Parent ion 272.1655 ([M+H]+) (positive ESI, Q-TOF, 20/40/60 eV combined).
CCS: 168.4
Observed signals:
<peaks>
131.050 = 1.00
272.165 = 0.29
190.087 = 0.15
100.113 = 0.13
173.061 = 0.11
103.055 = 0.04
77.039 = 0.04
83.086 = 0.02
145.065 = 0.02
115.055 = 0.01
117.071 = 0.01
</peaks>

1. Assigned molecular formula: C17H21NO2
2. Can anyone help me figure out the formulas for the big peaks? 190.087 C11H12NO2+; 173.061 C11H9O2+; 131.050 C9H7O+; 103.055 C8H7+; 100.113 C6H14N+
3. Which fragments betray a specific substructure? 77.039 = phenyl
4. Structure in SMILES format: O=C(CCc1cc2ccccc2o1)NC1CCCCC1
